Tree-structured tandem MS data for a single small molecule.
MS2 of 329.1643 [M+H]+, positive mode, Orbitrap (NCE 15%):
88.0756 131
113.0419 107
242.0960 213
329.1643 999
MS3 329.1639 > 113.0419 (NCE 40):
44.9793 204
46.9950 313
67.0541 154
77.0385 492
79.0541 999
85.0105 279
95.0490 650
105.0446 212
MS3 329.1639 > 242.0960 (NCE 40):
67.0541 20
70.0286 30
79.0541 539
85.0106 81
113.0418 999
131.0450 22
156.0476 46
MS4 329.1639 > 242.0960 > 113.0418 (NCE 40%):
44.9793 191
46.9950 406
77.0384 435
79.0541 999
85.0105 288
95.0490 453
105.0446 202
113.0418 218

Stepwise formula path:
C14H25N4O3S+ -(C8H16N4O3)-> C6H9S+
C14H25N4O3S+ -(C4H9NO)-> C10H16N3O2S+ -(C4H7N3O2)-> C6H9S+
Empirical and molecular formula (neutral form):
C14H24N4O3S
Give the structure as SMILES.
O=C1NCCN1C(=O)NCC1(N2CCOCC2)CCSCC1
